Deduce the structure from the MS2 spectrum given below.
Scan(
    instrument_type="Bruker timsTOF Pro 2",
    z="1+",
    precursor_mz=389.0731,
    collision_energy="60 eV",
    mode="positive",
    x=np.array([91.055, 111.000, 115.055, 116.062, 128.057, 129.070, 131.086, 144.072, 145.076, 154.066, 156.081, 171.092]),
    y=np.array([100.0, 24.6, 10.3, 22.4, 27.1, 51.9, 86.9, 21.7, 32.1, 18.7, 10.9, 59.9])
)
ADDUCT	[M+H]+
FORMULA	C19H17ClN2O3S
GROUPS	benzene ring, aryl chloride
SMILES	O=S(=O)(Cc1nc(C2CCCc3ccccc32)no1)c1ccc(Cl)cc1
